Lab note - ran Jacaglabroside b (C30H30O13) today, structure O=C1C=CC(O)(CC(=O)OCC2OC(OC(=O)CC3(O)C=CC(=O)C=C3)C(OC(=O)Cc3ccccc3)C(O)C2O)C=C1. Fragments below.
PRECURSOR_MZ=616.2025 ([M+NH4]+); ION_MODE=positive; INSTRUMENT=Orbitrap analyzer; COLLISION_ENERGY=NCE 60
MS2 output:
mass	int	annotation
53.0384	0.03	C4H5+
65.0384	0.02	C5H5+
69.0333	0.13	C4H5O+
81.0333	0.09	C5H5O+
85.0282	0.06	C4H5O2+
91.0540	1.00	C7H7+
95.0489	0.04	C6H7O+
97.0282	0.06	C5H5O2+
99.0438	0.07	C5H7O2+
107.0489	0.10	C7H7O+
109.0282	0.09	C6H5O2+
123.0438	0.14	C7H7O2+
127.0387	0.22	C6H7O3+
133.0282	0.13	C8H5O2+
145.0495	0.05	C6H9O4+
151.0388	0.05	C8H7O3+
